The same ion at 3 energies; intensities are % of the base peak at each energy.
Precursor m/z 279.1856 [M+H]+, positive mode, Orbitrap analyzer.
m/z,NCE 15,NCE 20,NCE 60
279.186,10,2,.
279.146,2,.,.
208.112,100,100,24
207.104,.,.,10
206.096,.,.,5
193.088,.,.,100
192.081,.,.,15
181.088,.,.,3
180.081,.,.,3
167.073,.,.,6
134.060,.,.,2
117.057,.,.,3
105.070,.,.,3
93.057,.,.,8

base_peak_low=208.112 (C15H14N+); base_peak_high=193.088 (C14H11N+)
Write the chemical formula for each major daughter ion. 208.112 C15H14N+; 193.088 C14H11N+; 192.081 C14H10N+
What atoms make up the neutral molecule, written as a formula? C19H22N2
Name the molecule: triprolidine
Can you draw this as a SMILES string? Cc1ccc(C(=CCN2CCCC2)c2ccccn2)cc1
